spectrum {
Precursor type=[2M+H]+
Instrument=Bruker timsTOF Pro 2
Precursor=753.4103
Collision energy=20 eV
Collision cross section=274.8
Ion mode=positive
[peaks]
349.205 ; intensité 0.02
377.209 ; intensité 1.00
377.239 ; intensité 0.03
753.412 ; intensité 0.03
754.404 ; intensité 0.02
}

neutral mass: 376.2012
formula: C21H24N6O
fragments: 377.209 C21H25N6O+
smiles: c1cc(NC(=O)CCC2(CCC#C)N=N2)cc(-c2nnc3n2CCCCC3)c1
